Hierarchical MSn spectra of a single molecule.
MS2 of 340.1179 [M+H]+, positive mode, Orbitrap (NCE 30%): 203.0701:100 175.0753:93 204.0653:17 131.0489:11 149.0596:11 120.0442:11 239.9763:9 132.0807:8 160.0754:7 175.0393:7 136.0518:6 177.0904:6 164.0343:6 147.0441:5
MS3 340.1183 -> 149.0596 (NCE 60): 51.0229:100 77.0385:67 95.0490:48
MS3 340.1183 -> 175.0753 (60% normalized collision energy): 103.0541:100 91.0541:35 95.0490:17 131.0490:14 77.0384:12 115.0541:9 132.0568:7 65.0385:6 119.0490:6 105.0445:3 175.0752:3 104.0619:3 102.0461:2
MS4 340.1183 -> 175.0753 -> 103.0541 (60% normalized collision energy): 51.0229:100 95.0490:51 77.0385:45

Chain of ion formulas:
C19H18NO5+ -(C10H9NO3)-> C9H9O2+
C19H18NO5+ -(C8H7NO3)-> C11H11O2+ -(C3H4O2)-> C8H7+
formula	C19H17NO5
smiles	O=C(O)c1ccc(NC(=O)C2CC2c2ccc3c(c2)OCCO3)cc1
